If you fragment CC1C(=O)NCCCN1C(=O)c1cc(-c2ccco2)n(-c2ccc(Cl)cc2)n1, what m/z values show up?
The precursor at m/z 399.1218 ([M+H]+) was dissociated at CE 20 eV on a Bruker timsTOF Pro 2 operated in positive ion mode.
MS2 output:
• 271.028:5.4
• 314.070:4.4 "C16H13ClN3O2+"
• 328.086:26.5 "C17H15ClN3O2+"
• 371.127:74.9 "C19H20ClN4O2+"
• 399.123:100.0 "C20H20ClN4O3+"
Ion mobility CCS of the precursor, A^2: 194.5
